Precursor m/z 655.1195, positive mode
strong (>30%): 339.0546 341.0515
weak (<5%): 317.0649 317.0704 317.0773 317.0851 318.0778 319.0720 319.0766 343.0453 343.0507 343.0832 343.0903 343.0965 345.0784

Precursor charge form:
[2M+Na]+
Exact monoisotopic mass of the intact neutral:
316.0648
Which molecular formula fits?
C13H17ClN2O3S
Which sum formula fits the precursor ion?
C26H34Cl2N4NaO6S2+
Instrument:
Bruker timsTOF Pro 2
CE:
20 eV
Collision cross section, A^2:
239.9
